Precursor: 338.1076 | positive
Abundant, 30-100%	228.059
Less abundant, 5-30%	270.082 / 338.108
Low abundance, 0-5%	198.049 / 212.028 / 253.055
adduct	[M+H]+
candidate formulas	C17H21ClNO2P (+1.4 ppm), C12H10F3N9 (-2.4 ppm), C16H17ClFN3O2 (+2.9 ppm), C8H21ClFN5O4S (+4.9 ppm), C10H22Cl2FN3O4 (+9.4 ppm); 74 CHNOPSFCl formulas within 10 ppm
formula	C16H17ClFN3O2
fragments	270.082 C12H14ClFN3O+, 228.059 C11H12ClFNO+, 198.049 C10H10ClFN+
rdbe	9
smiles	Fc1ccc(C2CN(Cc3noc(C4CC4)n3)CCO2)cc1Cl
name	2-(3-chloro-4-fluorophenyl)-4-[(5-cyclopropyl-1,2,4-oxadiazol-3-yl)methyl]morpholine
instrument	Bruker timsTOF Pro 2
collision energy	20 eV
ccs	183.4
